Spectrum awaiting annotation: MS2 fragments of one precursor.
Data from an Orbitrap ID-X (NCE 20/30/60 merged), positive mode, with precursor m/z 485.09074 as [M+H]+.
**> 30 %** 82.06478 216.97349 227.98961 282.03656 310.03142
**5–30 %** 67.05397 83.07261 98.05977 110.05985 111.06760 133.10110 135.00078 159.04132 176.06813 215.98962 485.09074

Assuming [M+H]+, subtracting the adduct gives 485.09074 - 1.0073 = 484.0835 Da for the neutral.
Elemental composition C20H19F3N4O3S2 (-3.3 ppm, RDBE 12), picked from 253 formulas within 5 ppm.
Taking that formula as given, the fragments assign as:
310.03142 C12H12N3O3S2+, loss of C8H8F3N
282.03656 C11H12N3O2S2+, loss of C9H8F3NO
227.98961 C7H6N3O2S2+, loss of C13H14F3NO
135.00078 C6H3N2S+, loss of C14H17F3N2O3S
82.06478 C5H8N+, loss of C15H12F3N3O3S2
Annotated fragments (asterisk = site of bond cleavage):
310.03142 *C(=O)C1CCN(S(=O)(=O)c2cccc3nsnc23)CC1
282.03656 *C1CCN(S(=O)(=O)c2cccc3nsnc23)CC1
135.00078 *c1cccc2nsnc12
82.06478 *C1CCN(*)CC1
Solution: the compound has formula C20H19F3N4O3S2 and SMILES O=C(NCc1cccc(C(F)(F)F)c1)C1CCN(S(=O)(=O)c2cccc3nsnc23)CC1.
